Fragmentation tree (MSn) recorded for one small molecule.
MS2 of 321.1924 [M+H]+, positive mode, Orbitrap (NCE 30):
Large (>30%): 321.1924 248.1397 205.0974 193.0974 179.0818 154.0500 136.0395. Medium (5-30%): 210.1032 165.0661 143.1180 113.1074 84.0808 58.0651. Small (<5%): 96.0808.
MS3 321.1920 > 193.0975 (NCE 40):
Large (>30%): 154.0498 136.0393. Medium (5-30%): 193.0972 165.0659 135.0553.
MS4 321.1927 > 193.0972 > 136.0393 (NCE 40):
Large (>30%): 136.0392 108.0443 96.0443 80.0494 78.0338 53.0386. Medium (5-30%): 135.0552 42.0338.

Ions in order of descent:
C16H25N4O3+ -(C6H12N2O)-> C10H13N2O2+ -(C3H7N)-> C7H6NO2+
Question: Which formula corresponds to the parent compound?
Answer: C16H24N4O3
Question: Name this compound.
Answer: N-ethyl-2-[4-(1-methyl-2-oxo-1,2-dihydropyridine-3-carbonyl)-1,4-diazepan-1-yl]acetamide
Question: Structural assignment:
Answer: CCNC(=O)CN1CCCN(C(=O)c2cccn(C)c2=O)CC1
